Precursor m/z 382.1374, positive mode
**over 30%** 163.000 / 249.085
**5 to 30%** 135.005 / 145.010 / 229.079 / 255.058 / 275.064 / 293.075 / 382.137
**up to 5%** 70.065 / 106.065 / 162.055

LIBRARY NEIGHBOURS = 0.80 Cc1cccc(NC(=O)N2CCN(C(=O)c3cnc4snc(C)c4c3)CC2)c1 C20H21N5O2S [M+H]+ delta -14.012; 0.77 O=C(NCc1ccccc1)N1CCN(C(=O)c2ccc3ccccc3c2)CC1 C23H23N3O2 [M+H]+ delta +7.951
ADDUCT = [M+H]+
NEUTRAL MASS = 381.1300
CANDIDATE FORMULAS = C18H18F3N3O3 (+0.3 ppm), C16H15N9O3 (+0.9 ppm), C11H24ClN9S2 (+4.4 ppm); 60 CHNOPSFCl formulas within 5 ppm
FORMULA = C18H18F3N3O3
PRECURSOR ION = C18H19F3N3O3+
FRAGMENTS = 275.064 C11H10F3N2O3+, 255.058 C11H9F2N2O3+, 249.085 C10H12F3N2O2+, 163.000 C6H2F3O2+, 135.005 C5H2F3O+
SMILES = Cc1ccc(NC(=O)N2CCN(C(=O)c3ccoc3C(F)(F)F)CC2)cc1
INSTRUMENT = Orbitrap ID-X
COLLISION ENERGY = merged NCE 15/20/60
